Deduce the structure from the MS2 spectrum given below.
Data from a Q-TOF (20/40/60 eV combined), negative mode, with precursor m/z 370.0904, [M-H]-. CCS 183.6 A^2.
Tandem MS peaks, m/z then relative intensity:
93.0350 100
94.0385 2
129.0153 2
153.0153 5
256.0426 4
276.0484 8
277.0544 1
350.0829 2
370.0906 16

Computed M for [M-H]-: 370.0904 + 1.0073 = 371.0977
120 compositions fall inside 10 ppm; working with C20H15F2NO4 (+2.1 ppm; RDBE 13).
Annotated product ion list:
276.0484 C14H8F2NO3-, loss of C6H6O
153.0153 C8H3F2O-, loss of C12H11NO3
93.0350 C6H5O-, loss of C14H9F2NO3
We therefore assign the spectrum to O=C(NC1COc2cc(F)cc(F)c21)c1occc1COc1ccccc1, a compound of formula C20H15F2NO4.
